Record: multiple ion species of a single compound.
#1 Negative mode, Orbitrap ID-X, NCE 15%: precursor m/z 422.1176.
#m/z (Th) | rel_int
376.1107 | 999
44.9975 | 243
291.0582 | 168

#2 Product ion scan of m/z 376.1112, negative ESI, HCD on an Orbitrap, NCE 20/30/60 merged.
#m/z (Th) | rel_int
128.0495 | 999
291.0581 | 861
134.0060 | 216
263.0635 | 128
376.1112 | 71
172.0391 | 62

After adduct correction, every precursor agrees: 377.1194 from 422.1176 as [M+HCOO]-, 377.1185 from 376.1112 as [M-H]-.
Which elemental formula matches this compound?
C21H19N3O2S
Annotate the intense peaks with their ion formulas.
from the [M-H]- precursor, 291.0581 C17H11N2OS-; 263.0635 C16H11N2S-; 134.0060 C7H4NS-
Proposed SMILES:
c12ccccc1c(C(=O)c1cc3cccnc3s1)cn2CC(=O)NC(C)C
